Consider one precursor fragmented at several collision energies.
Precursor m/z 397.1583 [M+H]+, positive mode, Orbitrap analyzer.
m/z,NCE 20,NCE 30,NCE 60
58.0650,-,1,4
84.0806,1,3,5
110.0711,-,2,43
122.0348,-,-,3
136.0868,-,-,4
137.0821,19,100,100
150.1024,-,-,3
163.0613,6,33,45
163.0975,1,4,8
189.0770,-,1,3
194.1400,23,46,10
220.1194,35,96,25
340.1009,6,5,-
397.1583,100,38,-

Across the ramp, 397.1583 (C17H20F3N6O2+) is the base peak at the low end and 137.0821 (C6H9N4+) at the high end.
fragments: 220.1194 C10H14N5O+, 194.1400 C9H16N5+, 163.0613 C7H7N4O+, 137.0821 C6H9N4+
formula: C17H19F3N6O2
smiles: CN1CCN(c2cc(NC(=O)Nc3ccc(OC(F)(F)F)cc3)ncn2)CC1
